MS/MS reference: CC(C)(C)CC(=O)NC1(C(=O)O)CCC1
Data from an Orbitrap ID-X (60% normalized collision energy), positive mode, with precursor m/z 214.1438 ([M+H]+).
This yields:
41.038 87 C3H5+
42.034 111 C2H4N+
43.018 21 C2H3O+
43.054 58 C3H7+
53.038 35 C4H5+
56.049 32 C3H6N+
57.070 999 C4H9+
70.065 754 C4H8N+
71.085 39 C5H11+
95.012 30 C5H3O2+
